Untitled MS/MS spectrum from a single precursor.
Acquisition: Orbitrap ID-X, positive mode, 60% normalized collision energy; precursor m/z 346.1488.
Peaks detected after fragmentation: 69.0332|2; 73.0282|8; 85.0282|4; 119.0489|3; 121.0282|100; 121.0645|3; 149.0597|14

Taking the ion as [M+NH4]+, the neutral mass is 346.1488 - 18.0338 = 328.1150 Da.
31 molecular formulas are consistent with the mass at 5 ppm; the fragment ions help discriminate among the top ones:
C14H15F3N4O2 +0.8 ppm, 100%
C12H12N10O2 +1.5 ppm, 100%
C16H21FO4S +1.6 ppm, 100%
C15H20O8 -2.6 ppm, 100%
C10H17N8O3P -3.5 ppm, 100%
Rather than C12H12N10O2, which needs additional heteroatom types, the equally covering C15H20O8 is selected (-2.6 ppm, RDBE 6).
The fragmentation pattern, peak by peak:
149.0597 C9H9O2+, loss of C6H15NO6
121.0282 C7H5O2+, loss of C8H19NO6
119.0489 C8H7O+, loss of C7H17NO7
85.0282 C4H5O2+, loss of C11H19NO6
73.0282 C3H5O2+, loss of C12H19NO6
Candidate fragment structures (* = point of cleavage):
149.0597 *CCC(=O)c1ccc(O)cc1
121.0282 *C(=O)c1ccc(O)cc1
119.0489 *CC(=O)c1ccc(*)cc1
Candidate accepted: O=C(CCOC1OC(CO)C(O)C(O)C1O)c1ccc(O)cc1, C15H20O8.
